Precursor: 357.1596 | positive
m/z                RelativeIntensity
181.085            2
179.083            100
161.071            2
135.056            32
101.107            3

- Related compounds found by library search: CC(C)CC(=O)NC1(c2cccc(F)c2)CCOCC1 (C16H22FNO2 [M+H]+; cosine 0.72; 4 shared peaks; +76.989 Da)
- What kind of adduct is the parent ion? [M+H]+
- Formula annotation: C15H24N4O4S
- Which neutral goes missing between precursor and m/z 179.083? C6H14N2O2S
- Proposed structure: CC1Cc2c(C(=O)N3CCCN(S(C)(=O)=O)CC3)n[nH]c2C(C)O1
- Which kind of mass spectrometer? Bruker timsTOF Pro 2
- Which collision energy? 40 eV
- Collision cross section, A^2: 181.6
